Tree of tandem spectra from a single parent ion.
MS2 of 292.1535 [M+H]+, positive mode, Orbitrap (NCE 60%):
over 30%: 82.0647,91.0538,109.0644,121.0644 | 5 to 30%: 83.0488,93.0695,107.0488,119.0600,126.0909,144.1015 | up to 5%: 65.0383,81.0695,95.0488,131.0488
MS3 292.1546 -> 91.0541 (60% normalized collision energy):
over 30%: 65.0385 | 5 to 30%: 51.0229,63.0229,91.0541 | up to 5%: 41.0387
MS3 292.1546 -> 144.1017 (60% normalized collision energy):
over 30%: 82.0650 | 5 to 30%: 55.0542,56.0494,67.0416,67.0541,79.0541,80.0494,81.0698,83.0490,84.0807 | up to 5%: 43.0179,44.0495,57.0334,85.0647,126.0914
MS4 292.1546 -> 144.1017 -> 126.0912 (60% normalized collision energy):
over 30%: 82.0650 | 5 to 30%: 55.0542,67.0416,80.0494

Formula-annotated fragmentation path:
C16H22NO4+ -(C9H15NO4)-> C7H7+
C16H22NO4+ -(C9H8O2)-> C7H14NO2+ -(H2O)-> C7H12NO+
Q: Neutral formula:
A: C16H21NO4
Q: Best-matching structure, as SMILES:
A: COc1ccccc1CC(=O)N1CCC(CC(=O)O)CC1
